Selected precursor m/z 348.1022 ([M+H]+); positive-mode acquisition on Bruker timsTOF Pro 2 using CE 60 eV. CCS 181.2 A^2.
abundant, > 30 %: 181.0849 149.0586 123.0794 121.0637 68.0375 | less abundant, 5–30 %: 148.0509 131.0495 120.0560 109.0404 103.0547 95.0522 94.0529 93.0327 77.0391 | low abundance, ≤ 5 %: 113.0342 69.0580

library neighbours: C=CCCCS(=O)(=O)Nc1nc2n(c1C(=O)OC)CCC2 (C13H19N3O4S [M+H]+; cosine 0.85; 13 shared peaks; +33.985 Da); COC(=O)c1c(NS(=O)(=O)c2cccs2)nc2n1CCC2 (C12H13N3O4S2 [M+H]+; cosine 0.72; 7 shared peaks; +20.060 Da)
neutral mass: 347.0940
formula: C16H17N3O4S
diagnostic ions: 77.0391 = phenyl
smiles: C=Cc1ccc(S(=O)(=O)Nc2nc3n(c2C(=O)OC)CCC3)cc1
